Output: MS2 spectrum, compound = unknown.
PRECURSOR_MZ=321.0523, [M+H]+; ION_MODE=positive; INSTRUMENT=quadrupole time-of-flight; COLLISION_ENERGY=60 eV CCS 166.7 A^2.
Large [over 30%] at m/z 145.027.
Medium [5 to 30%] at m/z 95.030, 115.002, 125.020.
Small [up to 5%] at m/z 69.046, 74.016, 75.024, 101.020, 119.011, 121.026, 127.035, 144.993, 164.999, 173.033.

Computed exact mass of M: 320.0442. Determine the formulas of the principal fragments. 145.027 C7H4F3+, 125.020 C7H3F2+. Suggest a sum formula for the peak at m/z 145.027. C7H4F3+. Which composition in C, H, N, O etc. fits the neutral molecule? C12H11F3N2O3S. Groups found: aniline nitrogen; sulfonamide; benzene ring; trifluoromethyl. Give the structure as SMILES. c1cc(S(=O)(=O)Nc2c(C)noc2C)ccc1C(F)(F)F.
